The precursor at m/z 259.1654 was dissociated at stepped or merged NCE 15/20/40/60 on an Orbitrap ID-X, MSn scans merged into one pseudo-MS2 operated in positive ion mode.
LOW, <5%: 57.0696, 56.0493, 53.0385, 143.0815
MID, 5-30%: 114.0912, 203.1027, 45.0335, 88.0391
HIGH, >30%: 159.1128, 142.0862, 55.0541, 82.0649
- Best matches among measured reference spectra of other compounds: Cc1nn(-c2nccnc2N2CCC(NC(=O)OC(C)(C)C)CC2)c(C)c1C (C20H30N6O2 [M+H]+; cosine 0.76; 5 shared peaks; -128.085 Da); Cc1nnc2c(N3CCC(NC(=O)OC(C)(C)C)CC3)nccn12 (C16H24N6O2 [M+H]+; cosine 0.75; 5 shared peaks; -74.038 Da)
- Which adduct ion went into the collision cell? [M+H]+
- What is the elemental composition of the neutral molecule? C12H22N2O4
- Which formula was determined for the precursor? C12H23N2O4+
- Write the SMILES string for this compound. CC(C)(C)OC(=O)N1CCC(N)CC1C(=O)OC
